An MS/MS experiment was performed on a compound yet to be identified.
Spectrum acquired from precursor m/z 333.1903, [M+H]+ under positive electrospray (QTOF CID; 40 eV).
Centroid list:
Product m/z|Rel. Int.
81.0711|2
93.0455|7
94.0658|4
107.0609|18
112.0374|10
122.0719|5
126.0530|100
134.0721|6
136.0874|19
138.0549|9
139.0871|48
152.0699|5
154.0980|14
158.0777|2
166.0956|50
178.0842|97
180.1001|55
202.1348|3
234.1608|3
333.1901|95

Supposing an [M+H]+ ion, M works out to 333.1903 - 1.0073 = 332.1830 Da.
Elemental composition C15H23F3N4O (+1.9 ppm, RDBE 5), picked from 28 formulas within 10 ppm.
Assign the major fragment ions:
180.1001 C8H13F3N+, loss of C7H11N3O
178.0842 C8H11F3N+, loss of C7H13N3O
166.0956 C8H12N3O+, loss of C7H12F3N
139.0871 C7H11N2O+, loss of C8H13F3N2
136.0874 C7H10N3+, loss of C8H14F3NO
126.0530 C4H7F3N+, loss of C11H17N3O
107.0609 C6H7N2+, loss of C9H17F3N2O
Formula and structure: C15H23F3N4O; COCc1nc(C)cc(NCC2CCCN(CC(F)(F)F)C2)n1
